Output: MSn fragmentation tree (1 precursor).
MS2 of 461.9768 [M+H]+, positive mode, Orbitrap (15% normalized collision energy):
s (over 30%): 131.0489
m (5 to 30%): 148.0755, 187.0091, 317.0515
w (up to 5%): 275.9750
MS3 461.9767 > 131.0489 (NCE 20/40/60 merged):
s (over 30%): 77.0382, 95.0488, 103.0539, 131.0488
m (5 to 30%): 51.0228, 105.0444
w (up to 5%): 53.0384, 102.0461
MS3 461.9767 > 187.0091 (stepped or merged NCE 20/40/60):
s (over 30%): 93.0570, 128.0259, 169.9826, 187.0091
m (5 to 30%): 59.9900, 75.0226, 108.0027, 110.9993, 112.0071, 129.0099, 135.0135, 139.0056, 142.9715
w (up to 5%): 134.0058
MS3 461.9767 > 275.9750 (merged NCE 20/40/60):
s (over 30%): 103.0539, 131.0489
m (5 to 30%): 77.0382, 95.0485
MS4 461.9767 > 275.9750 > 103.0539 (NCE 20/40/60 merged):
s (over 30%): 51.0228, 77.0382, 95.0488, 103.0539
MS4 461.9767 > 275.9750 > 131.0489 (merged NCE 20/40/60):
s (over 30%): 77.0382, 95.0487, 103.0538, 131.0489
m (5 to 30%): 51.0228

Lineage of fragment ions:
C18H16Cl4N3OS+ -(C9H9Cl4N3S)-> C9H7O+
C18H16Cl4N3OS+ -(C11H8Cl3NO)-> C7H8ClN2S+
C18H16Cl4N3OS+ -(C7H7ClN2S)-> C11H9Cl3NO+ -(C3H2Cl3NO)-> C8H7+
C18H16Cl4N3OS+ -(C7H7ClN2S)-> C11H9Cl3NO+ -(C2H2Cl3N)-> C9H7O+
Chemical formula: C18H15Cl4N3OS. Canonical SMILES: C(=O)(C=Cc1ccccc1)NC(NC(=S)Nc1ccc(Cl)cc1)C(Cl)(Cl)Cl.
